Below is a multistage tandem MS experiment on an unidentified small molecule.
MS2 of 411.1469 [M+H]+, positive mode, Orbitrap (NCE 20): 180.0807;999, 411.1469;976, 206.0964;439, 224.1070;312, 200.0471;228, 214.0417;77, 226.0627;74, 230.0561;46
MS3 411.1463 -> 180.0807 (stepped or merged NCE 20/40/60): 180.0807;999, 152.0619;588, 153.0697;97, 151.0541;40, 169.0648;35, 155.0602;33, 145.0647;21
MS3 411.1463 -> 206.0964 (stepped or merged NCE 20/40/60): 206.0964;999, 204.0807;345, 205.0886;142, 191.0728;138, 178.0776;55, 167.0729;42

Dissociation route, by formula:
C23H24ClN2O3+ -(C10H14ClNO3)-> C13H10N+
C23H24ClN2O3+ -(C8H12ClNO3)-> C15H12N+
formula: C23H23ClN2O3
smiles: c1cccc2c1c1ccccc1n2CC(O)CNc1cc(OC)c(Cl)cc1OC
